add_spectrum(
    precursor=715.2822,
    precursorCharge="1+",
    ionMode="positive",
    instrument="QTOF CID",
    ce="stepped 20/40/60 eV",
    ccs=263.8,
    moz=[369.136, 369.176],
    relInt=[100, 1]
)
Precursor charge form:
[2M+Na]+
Determine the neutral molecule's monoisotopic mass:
346.1463
Anyone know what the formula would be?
C17H22N4O2S
